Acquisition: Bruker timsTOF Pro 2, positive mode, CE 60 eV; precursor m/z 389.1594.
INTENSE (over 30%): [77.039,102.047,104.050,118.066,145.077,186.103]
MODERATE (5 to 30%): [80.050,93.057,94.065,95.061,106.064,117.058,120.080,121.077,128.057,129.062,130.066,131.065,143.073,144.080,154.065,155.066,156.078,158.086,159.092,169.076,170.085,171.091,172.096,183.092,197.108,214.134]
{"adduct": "[M+H]+", "precursor_ion": "C20H20F3N4O+", "fragments": "171.091 C11H11N2+, 156.078 C11H10N+, 77.039 C6H5+", "diagnostic_ions": "77.039 = phenyl", "formula": "C20H19F3N4O", "smiles": "c1cc(F)c(F)c(F)c1NC(=O)C(C)Nc1c(C)nn(-c2ccccc2)c1C"}
